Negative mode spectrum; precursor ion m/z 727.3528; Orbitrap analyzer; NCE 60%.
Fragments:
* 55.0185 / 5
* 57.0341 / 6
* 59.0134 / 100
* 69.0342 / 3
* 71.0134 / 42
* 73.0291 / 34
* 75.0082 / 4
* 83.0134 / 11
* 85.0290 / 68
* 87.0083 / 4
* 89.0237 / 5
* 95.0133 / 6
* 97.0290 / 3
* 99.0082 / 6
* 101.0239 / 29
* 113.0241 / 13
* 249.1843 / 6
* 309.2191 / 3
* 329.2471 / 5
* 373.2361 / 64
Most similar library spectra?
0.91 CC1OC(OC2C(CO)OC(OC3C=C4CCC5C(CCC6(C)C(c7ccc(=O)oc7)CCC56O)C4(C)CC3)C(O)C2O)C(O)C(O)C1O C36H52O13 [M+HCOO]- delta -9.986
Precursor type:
[M+HCOO]-
Molecular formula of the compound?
C35H54O13
The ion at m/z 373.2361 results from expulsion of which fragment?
C13H22O11
Which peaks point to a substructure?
113.0241 = hexuronic-acid or hexose ring fragment; 59.0134 = acetate or sugar cross-ring ion
Ontology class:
Steroid lactones
Which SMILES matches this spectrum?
CC1OC(OC2CCC3(C)C(CCC4C3CCC3(C)C(C5=CC(=O)OC5)CCC43O)C2)C(OC2OC(CO)C(O)C(O)C2O)C(O)C1O
Documented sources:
Digitalis lanata
